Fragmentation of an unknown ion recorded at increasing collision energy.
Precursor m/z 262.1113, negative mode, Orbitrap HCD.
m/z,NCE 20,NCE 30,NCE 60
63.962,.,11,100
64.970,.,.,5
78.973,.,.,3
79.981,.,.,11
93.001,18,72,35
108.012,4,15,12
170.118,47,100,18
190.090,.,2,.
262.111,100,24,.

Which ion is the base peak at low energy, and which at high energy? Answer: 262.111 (C11H20NO4S-) and 63.962 (O2S-), respectively.
Precursor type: [M-H]-
Top-ranked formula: C11H21NO4S
Canonical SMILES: CCS(=O)(=O)NC(CC1CCCCC1)C(=O)O
